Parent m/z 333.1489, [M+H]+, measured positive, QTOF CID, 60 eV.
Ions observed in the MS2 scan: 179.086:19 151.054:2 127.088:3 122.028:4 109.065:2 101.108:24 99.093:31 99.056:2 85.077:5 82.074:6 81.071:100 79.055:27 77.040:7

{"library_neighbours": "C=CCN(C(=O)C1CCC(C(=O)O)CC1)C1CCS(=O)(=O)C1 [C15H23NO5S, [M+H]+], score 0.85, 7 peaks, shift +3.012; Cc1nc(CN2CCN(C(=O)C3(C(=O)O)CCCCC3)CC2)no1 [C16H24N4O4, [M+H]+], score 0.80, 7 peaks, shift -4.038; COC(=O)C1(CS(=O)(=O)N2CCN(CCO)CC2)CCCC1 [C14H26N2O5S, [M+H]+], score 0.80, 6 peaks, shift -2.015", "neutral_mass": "332.1406", "formula": "C14H24N2O5S", "fragments": "101.108 C5H13N2+, 99.093 C5H11N2+, 81.071 C6H9+, 79.055 C6H7+, 77.040 C6H5+", "smiles": "CS(=O)(=O)N1CCCN(C(=O)C2CCCC(C(=O)O)C2)CC1"}
